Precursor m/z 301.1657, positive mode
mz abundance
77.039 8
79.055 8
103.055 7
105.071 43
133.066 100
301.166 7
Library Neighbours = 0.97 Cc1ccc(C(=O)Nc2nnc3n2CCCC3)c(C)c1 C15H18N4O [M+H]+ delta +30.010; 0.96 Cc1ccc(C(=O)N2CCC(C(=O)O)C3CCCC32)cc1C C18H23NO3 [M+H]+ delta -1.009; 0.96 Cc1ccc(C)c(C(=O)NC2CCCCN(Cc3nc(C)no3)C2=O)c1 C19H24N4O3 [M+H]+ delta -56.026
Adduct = [M+H]+
Neutral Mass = 300.1586
Formula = C16H20N4O2
Precursor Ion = C16H21N4O2+
Fragments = 133.066 C9H9O+; 105.071 C8H9+; 103.055 C8H7+; 77.039 C6H5+
Smiles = Cc1cccc(C(=O)N2CCC(c3nc(=O)[nH][nH]3)CC2)c1C
Instrument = Bruker timsTOF Pro 2
Collision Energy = stepped 20/40/60 eV
Ccs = 175.3
